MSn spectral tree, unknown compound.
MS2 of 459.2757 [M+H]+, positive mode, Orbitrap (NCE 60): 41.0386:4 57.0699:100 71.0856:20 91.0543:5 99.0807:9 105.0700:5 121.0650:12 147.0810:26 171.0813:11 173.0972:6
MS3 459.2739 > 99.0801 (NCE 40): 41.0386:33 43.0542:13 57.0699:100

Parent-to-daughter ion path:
C27H39O6+ -(C21H28O5)-> C6H11O+
1. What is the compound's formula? C27H38O6
2. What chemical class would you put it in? Steroids and steroid derivatives / Pregnane steroids
3. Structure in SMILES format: C1(=O)C=CC2(C)C(=C1)CCC1C2C(O)CC2(C)C1CCC2(O)C(=O)COC(=O)CC(C)(C)C
4. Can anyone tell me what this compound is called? prednisolone tebutate
